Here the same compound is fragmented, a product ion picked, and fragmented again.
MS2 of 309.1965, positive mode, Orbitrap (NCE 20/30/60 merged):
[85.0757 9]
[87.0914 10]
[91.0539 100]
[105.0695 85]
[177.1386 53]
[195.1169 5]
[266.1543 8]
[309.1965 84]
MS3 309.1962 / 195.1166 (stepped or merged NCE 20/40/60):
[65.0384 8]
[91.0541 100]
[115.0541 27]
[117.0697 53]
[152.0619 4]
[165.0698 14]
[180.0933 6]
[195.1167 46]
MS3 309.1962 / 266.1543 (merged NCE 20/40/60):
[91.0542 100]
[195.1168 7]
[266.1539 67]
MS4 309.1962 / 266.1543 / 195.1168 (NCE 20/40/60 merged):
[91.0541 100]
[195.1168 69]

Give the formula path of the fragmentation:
C20H25N2O+, minus C2H5N gives C18H20NO+
Adduct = [M+H]+
Formula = C20H24N2O
Smiles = CC(C(=O)N1CCN(Cc2ccccc2)CC1)c1ccccc1
